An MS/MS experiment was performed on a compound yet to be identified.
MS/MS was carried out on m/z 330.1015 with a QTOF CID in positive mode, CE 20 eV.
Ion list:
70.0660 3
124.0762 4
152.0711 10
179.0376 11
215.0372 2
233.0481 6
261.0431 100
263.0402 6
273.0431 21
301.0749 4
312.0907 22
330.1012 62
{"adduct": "[M+H]+", "neutral_mass": "329.0931", "precursor_ion": "C17H17ClN3O2+", "fragments": "312.0907 C17H15ClN3O+, 273.0431 C14H10ClN2O2+, 261.0431 C13H10ClN2O2+, 179.0376 C9H8ClN2+, 152.0711 C8H10NO2+", "neutral_losses": "H2O (water) to 312.0907", "diagnostic_ions": "70.0660 = pyrrolinium (proline/pyrrolidine immonium)", "formula": "C17H16ClN3O2", "rdbe": "11", "groups": "amide; lactam; benzene ring; pyridine; aryl chloride", "name": "N-(5-chloroquinolin-8-yl)-1-cyclopropyl-5-oxopyrrolidine-3-carboxamide", "smiles": "O=C(Nc1ccc(Cl)c2cccnc12)C1CC(=O)N(C2CC2)C1"}
